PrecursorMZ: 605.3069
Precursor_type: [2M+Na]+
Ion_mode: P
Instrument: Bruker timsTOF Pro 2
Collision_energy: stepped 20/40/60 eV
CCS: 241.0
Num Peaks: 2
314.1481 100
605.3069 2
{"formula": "C15H21N3O3"}
